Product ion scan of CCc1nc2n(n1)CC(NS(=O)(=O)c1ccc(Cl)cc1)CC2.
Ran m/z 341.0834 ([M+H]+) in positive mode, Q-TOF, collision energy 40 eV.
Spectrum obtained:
> 30 %	111.0799 124.0880 138.1039 150.1037 341.0843
5–30 %	111.0005 137.0891 148.0883 151.1024 165.1147 166.1225 174.9627
